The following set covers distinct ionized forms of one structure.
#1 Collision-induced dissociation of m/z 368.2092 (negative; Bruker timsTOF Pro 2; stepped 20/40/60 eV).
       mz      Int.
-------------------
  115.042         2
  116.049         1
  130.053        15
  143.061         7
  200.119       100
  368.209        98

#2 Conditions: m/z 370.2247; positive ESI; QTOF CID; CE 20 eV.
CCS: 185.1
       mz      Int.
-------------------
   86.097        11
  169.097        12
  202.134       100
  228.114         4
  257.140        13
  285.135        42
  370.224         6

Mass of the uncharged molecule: 369.2165 from 368.2092 as [M-H]-; 369.2174 from 370.2247 as [M+H]+.
1. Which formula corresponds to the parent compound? C20H27N5O2
2. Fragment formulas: from the [M+H]+ precursor, 285.135 C15H17N4O2+; 257.140 C14H17N4O+; 202.134 C12H16N3+; 169.097 C8H13N2O2+; 86.097 C5H12N+
3. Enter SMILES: O=C(CNC(=O)N1CCN(c2cccc3[nH]ccc23)CC1)N1CCCCC1
